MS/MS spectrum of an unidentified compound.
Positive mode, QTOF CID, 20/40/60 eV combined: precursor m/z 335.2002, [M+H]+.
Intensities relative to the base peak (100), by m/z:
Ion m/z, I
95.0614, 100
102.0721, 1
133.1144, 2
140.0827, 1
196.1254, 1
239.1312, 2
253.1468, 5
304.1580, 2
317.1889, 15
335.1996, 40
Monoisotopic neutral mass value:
334.1917
Which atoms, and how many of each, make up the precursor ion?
C16H24FN6O+
Fragment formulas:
317.1889 C16H22FN6+, 253.1468 C12H18FN4O+
Which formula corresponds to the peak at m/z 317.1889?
C16H22FN6+
Which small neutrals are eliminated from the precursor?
H2O (water) to 317.1889
Neutral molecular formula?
C16H23FN6O
Sum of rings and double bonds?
8
What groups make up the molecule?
amide, tertiary amine, pyrrolidine, pyrazole
Propose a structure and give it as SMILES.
n1cc(CN2CC(F)CC2CN(C)C(=O)Cc2ccn[nH]2)cn1C
